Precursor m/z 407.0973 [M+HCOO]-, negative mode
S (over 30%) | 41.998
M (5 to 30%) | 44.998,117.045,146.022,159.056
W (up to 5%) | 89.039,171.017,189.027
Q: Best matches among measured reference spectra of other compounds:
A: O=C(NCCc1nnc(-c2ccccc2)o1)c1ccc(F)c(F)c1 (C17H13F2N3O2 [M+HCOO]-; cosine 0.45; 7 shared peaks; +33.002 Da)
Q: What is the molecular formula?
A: C17H13F3N4O2
Q: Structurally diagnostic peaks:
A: 41.998 = cyanate
Q: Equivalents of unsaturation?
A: 12
Q: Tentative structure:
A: O=C(NCCc1nnc(-c2ccccc2)o1)c1ccnc(C(F)(F)F)c1
Q: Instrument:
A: Orbitrap ID-X
Q: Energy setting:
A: NCE 60
